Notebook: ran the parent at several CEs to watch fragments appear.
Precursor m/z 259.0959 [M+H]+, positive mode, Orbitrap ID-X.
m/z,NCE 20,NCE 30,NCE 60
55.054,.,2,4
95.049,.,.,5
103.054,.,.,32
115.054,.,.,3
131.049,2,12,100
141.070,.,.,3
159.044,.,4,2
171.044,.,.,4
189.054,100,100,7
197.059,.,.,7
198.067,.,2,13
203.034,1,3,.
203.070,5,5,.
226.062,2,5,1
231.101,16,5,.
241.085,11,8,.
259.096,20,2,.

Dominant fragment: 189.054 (C11H9O3+) at low energy, 131.049 (C9H7O+) at high energy.
{"fragments": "241.085 C15H13O3+; 231.101 C14H15O3+; 198.067 C13H10O2+; 189.054 C11H9O3+; 131.049 C9H7O+; 103.054 C8H7+", "formula": "C15H14O4", "class": "Phenylpropanoids and polyketides / Coumarins and derivatives", "np_class": "Shikimates and Phenylpropanoids > Coumarins", "name": "Murrayone", "smiles": "C=C(C)C(=O)Cc1c(OC)ccc2ccc(=O)oc12", "reported_from": "Murraya gleniei, Murraya paniculata, Murraya exotica"}
